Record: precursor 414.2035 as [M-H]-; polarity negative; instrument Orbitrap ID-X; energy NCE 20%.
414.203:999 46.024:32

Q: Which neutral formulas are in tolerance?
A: C22H29N3O5 (+0.1 ppm), C18H33F3NO4P (+2.0 ppm), C21H34ClNO5 (-4.3 ppm); 42 CHNOPSFCl formulas within 5 ppm
Q: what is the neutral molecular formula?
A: C22H29N3O5
Q: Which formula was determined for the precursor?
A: C22H28N3O5-
